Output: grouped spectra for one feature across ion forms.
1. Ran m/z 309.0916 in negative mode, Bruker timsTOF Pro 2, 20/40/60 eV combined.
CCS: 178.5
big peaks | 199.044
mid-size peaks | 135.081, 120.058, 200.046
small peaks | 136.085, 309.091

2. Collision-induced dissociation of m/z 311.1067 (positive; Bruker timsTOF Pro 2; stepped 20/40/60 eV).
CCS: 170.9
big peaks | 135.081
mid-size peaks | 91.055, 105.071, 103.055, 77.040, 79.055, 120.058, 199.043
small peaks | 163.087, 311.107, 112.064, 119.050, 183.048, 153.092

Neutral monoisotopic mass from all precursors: 310.0989 from 309.0916 as [M-H]-; 310.0994 from 311.1067 as [M+H]+.
Formula	C14H18N2O4S
Fragments	from the [M-H]- precursor, 199.044 C9H11O3S-; 135.081 C9H11O-; 120.058 C8H8O-
Smiles	COc1c(C)cc(C)cc1S(=O)(=O)Nc1c(C)noc1C
Name	N-(3,5-dimethyl-1,2-oxazol-4-yl)-2-methoxy-3,5-dimethylbenzene-1-sulfonamide
